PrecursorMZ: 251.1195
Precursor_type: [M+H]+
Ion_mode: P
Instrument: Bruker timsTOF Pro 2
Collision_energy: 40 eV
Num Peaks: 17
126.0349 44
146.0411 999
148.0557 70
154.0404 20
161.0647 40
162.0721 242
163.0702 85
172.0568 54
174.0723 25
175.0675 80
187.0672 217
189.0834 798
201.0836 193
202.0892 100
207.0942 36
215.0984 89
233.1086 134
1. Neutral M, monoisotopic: 250.1118
2. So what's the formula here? C13H15FN2O2
3. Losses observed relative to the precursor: H2O (water) to 233.1086, H4O2 (two waters) to 215.0984
4. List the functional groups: alcohol; benzene ring; pyridine; aryl fluoride
5. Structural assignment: OCCN(CCO)c1ccc2ccc(F)cc2n1
